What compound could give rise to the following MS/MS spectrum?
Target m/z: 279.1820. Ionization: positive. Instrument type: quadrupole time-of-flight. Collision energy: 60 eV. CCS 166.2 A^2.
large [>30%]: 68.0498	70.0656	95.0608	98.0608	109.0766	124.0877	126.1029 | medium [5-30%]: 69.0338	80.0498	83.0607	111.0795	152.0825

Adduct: [M+H]+
Neutral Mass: 278.1743
Precursor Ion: C14H23N4O2+
Formula: C14H22N4O2
Smiles: CCC(=O)N1CCC(C(=O)Nc2cn(C)nc2CC)C1
